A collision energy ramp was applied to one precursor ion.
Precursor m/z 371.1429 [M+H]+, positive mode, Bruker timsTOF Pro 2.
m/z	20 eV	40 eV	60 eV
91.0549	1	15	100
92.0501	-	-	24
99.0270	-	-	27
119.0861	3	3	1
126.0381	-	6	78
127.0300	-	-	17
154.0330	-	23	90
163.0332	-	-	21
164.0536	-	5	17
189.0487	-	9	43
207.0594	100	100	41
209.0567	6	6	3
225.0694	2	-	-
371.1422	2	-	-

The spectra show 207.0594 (C10H11N2OS+) as the strongest signal at low energy, with 91.0549 (C7H7+) taking its place at high energy.
formula: C20H22N2O3S
smiles: CCC(C(=O)OC(C)c1nc2sc(C)c(C)c2c(=O)[nH]1)c1ccccc1
